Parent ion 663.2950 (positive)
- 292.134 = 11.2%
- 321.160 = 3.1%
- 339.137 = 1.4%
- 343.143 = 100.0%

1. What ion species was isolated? [2M+Na]+
2. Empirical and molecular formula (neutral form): C20H20N2O2
3. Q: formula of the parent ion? C40H40N4NaO4+
4. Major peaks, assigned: 292.134 C19H18NO2+
5. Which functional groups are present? amide; lactam; benzene ring
6. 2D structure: O=C1NCC(C(=O)N2CCCc3ccccc3C2)c2ccccc21
7. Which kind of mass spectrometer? Bruker timsTOF Pro 2
8. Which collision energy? 40 eV
9. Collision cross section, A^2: 248.1
